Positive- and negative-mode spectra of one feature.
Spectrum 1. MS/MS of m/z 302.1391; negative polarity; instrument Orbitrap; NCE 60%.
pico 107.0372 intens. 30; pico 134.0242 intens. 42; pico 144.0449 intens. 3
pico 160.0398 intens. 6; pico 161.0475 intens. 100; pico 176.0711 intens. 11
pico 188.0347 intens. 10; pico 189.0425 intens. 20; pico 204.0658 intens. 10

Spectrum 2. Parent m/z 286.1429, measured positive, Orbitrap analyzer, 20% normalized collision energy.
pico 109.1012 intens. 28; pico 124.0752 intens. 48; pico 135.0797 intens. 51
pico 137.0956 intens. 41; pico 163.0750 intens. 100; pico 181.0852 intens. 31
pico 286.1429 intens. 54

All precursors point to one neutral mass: 303.1464 from 302.1391 as [M-H]-, 303.1462 from 286.1429 as [M+H-H2O]+.
1. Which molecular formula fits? C17H21NO4
2. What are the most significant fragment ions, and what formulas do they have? from the [M+H-H2O]+ precursor, 181.0852 C10H13O3+; 163.0750 C10H11O2+; 137.0956 C9H13O+; 135.0797 C9H11O+; 124.0752 C7H10NO+
3. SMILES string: O=C(Nc1ccc(OC)cc1)C1CC(=O)OC12CCCCC2
4. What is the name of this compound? N-(4-methoxyphenyl)-2-oxo-1-oxaspiro[4.5]decane-4-carboxamide
